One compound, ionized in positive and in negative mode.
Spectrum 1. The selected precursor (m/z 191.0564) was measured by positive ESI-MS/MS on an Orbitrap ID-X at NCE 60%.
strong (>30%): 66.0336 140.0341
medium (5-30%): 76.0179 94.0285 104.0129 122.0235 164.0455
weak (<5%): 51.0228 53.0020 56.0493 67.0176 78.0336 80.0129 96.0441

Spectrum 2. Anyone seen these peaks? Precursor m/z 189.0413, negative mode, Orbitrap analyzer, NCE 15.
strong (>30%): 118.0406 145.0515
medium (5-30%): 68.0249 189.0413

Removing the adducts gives 190.0491 from 191.0564 as [M+H]+; 190.0486 from 189.0413 as [M-H]-.
FORMULA: C8H6N4O2
FRAGMENTS: from the [M+H]+ precursor, 122.0235 C6H4NO2+, 104.0129 C6H2NO+, 94.0285 C5H4NO+, 76.0179 C5H2N+
SMILES: O=C(O)c1ccnc(-n2cncn2)c1
